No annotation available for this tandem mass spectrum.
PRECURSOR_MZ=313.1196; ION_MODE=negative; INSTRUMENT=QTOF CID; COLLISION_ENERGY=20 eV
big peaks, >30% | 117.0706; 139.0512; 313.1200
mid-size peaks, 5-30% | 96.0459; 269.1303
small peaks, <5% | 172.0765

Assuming [M-H]-, subtracting the adduct gives 313.1196 + 1.0073 = 314.1269 Da for the neutral.
Note: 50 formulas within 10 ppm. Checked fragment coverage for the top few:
C17H18N2O4 +0.7 ppm, 100%
C10H18N8O2S -1.5 ppm, 100%
C14H19FN2O5 -2.9 ppm, 100%
C12H19ClN6O2 +3.4 ppm, 100%
C11H19N6O3P +4.0 ppm, 100%
Tie-break: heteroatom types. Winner C17H18N2O4 (+0.7 ppm, RDBE 10); runner-up C10H18N8O2S needs more element kinds.
Identify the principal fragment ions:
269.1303 C16H17N2O2-, loss of carbon dioxide (CO2)
139.0512 C6H7N2O2-, loss of C11H10O2
117.0706 C9H9-, loss of C8H8N2O4
96.0459 C5H6NO-, loss of C12H11NO3
For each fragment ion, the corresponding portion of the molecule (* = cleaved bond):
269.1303 *C1CN(C(=O)c2oc(C)nc2C)CC1c1ccccc1
139.0512 *N(*)C(=O)c1oc(C)nc1C
96.0459 *c1oc(C)nc1C
Pretty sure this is rac-(3R,4R)-1-(2,4-dimethyl-1,3-oxazole-5-carbonyl)-4-phenylpyrrolidine-3-carboxylic acid, C17H18N2O4, SMILES c1ccccc1C1CN(C(=O)c2oc(C)nc2C)CC1C(=O)O.
